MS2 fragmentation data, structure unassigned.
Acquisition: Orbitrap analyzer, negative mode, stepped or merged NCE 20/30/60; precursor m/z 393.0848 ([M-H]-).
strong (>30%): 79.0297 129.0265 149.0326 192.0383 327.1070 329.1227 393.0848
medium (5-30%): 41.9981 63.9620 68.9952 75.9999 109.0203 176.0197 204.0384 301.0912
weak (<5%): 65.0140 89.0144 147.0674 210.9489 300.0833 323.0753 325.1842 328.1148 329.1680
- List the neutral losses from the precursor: O2S (sulfur dioxide) to 329.1227
- Provide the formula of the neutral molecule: C14H17F3N4O4S
- Groups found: amide; pyrazole; trifluoromethyl
- Predicted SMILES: CNC(=O)C1CCS(=O)(=O)C12CN(C(=O)c1n[nH]c(C(F)(F)F)c1C)C2
